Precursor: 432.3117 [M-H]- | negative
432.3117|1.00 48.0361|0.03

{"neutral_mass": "433.3192", "candidate_formulas": "C26H43NO4 (-0.5 ppm), C21H44ClN5O2 (+1.4 ppm), C19H40FN7O3 (+3.0 ppm), C27H39N5 (-3.6 ppm); 10 CHNOPSFCl formulas within 5 ppm", "formula": "C26H43NO4", "class": "Lipids and lipid-like molecules / Steroids and steroid derivatives", "np_class": "Terpenoids; Steroids", "smiles": "CC(CCC(=O)NCC(=O)O)C1CCC2C3CCC4CC(O)CCC4(C)C3CCC12C", "name": "Glycolithocholic acid", "instrument": "Orbitrap ID-X", "collision_energy": "NCE 20"}
